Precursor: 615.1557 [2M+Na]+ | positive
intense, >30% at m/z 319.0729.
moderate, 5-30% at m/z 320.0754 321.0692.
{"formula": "C13H16N2O4S", "rdbe": "7", "instrument": "Bruker timsTOF Pro 2", "collision_energy": "20 eV", "ccs": "240.3"}
